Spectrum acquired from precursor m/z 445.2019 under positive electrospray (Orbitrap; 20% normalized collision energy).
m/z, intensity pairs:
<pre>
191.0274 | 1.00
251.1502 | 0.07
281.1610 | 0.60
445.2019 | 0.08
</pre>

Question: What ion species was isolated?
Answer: [M+H]+
Question: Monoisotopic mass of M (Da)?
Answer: 444.1944
Question: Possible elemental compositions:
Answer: C21H28N6O3S (+0.6 ppm), C17H32F3N4O2PS (+2.4 ppm), C18H26F2N6O5 (+3.0 ppm); 87 CHNOPSFCl formulas within 5 ppm
Question: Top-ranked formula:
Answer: C21H28N6O3S
Question: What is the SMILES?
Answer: CCn1c(C2CCN(C(=O)c3sc(-n4cccc4)nc3C)CC2)nn(CCOC)c1=O
